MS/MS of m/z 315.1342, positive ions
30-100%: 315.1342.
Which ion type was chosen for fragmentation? [M+H]+
Q: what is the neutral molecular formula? C17H18N2O4
What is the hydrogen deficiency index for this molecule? 10
MS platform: Orbitrap ID-X
CE: NCE 20
